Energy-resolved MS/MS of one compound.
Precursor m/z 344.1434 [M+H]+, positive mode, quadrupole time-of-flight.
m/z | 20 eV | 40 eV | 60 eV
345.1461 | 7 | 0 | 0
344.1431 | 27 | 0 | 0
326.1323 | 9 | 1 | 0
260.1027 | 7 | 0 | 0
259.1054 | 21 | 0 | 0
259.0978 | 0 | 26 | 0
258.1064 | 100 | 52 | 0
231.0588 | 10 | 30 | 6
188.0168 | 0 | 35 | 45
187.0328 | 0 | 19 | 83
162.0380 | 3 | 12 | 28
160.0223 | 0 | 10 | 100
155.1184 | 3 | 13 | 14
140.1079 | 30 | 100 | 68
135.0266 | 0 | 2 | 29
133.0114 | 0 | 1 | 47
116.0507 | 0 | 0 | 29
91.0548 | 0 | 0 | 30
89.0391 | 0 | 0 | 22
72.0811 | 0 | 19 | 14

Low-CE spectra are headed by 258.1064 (C14H16N3S+); high-CE spectra are headed by 160.0223 (C9H6NS+).
{"fragments": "258.1064 C14H16N3S+, 231.0588 C12H11N2OS+, 188.0168 C10H6NOS+, 187.0328 C10H7N2S+, 162.0380 C9H8NS+, 160.0223 C9H6NS+, 155.1184 C8H15N2O+, 140.1079 C8H14NO+", "formula": "C18H21N3O2S", "smiles": "CCN1CCN(C(=O)c2nc(-c3ccccc3)cs2)C(C)(C)C1=O"}
